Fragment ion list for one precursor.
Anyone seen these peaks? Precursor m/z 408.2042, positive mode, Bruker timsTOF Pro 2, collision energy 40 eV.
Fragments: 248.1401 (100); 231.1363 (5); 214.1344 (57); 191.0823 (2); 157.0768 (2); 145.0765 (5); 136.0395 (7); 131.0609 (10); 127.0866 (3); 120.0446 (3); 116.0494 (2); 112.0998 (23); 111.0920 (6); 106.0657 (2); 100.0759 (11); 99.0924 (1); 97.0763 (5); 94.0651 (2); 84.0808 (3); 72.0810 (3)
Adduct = [M+H]+
Formula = C22H25N5O3
Smiles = Cc1ccc(-c2noc(C(C)N3CCN(Cc4ccccc4[N+](=O)[O-])CC3)n2)cc1
